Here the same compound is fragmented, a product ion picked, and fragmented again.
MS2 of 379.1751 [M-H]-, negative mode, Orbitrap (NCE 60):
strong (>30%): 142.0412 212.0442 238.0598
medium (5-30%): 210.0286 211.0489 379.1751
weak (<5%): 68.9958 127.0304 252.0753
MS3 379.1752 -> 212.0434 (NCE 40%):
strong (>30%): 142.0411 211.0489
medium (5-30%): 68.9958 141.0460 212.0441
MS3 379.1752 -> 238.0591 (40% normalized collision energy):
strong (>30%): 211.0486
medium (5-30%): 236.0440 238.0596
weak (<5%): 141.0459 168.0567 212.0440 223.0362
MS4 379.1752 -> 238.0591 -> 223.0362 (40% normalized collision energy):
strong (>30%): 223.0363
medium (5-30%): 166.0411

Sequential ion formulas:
C19H22F3N4O- -(C10H17NO)-> C9H5F3N3-
C19H22F3N4O- -(C8H15NO)-> C11H7F3N3- -(CH3)-> C10H4F3N3-
Which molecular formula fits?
C19H23F3N4O
What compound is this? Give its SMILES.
FC(F)(F)c1nc(NC2CCN(CC3CCCO3)CC2)c2ccccc2n1
